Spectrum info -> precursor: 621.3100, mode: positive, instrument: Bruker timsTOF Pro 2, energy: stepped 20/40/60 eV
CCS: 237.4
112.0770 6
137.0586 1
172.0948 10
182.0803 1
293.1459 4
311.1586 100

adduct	[2M+H]+
formula	C13H21F3N2O3
groups	amide, lactam, alcohol, trifluoromethyl
smiles	CC(C)C(NC(=O)C1CCCCC(=O)N1)C(O)C(F)(F)F
